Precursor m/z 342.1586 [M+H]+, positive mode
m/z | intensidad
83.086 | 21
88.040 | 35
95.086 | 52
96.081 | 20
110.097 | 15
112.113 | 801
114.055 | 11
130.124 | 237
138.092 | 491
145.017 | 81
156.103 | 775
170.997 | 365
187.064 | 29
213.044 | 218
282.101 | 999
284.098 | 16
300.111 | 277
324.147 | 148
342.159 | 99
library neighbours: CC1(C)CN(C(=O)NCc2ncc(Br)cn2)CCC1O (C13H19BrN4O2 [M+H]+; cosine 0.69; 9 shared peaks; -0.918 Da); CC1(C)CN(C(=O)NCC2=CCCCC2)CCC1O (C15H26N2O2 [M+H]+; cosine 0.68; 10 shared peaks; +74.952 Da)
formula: C16H24ClN3O3
precursor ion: C16H25ClN3O3+
fragments: 282.101 C13H17ClN3O2+; 156.103 C8H14NO2+; 112.113 C7H14N+
groups: alcohol, urea, pyridine, aryl chloride
smiles: c1c(Cl)cnc(OC(C)C)c1NC(=O)N1CCCC(C)(O)CC1
name: N-[5-chloro-2-(propan-2-yloxy)pyridin-3-yl]-4-hydroxy-4-methylazepane-1-carboxamide
instrument: Bruker timsTOF Pro 2
collision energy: 20 eV
ccs: 182.0
